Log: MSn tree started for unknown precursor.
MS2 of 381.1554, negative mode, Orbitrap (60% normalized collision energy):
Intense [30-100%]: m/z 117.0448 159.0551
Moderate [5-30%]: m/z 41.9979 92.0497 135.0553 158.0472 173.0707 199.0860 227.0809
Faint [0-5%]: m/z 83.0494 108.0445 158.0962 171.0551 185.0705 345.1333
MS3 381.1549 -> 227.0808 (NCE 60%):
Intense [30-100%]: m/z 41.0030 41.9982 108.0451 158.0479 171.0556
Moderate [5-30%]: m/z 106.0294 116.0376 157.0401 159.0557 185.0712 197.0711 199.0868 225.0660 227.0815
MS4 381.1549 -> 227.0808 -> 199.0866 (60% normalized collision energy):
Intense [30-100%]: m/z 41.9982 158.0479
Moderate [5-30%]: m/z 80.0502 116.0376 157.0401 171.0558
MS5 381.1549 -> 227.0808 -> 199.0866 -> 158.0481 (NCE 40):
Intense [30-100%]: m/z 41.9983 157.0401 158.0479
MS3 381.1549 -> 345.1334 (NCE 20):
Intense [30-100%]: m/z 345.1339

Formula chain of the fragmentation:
C20H21N4O4- -(C7H10N2O2)-> C13H11N2O2- -(CO)-> C12H11N2O- -(C3H5)-> C9H6N2O-
C20H21N4O4- -(H4O2)-> C20H17N4O2-
Q: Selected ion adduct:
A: [M-H]-
Q: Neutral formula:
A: C20H22N4O4
Q: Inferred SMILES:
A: NC(=O)c1ccccc1NC(=O)CCCCC(=O)Nc1ccccc1C(N)=O
Q: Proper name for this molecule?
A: N,N'-bis(2-carbamoylphenyl)hexanediamide
